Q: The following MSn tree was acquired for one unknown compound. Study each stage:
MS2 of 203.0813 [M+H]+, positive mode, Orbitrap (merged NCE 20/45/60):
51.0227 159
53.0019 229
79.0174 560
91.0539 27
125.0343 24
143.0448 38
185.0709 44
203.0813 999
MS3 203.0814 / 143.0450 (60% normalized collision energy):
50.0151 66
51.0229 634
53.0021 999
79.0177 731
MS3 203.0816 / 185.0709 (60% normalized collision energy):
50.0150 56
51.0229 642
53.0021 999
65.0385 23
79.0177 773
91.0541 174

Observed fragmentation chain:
C11H11N2O2+, minus H2O gives C11H9N2O+
Which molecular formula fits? C11H10N2O2
Substance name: 5-benzyl-1H-pyrazole-3-carboxylic Acid
Suggested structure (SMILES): O=C(O)c1cc(Cc2ccccc2)[nH]n1
